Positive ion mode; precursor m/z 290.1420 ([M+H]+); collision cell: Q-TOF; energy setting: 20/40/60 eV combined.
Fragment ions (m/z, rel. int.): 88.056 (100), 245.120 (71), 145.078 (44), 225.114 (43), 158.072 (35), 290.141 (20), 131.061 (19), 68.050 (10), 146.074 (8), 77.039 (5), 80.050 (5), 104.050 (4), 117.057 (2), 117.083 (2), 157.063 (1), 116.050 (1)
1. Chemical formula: C14H16FN5O
2. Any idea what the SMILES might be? NC(=O)C1CC(F)CN1Cc1ncnn1-c1ccccc1
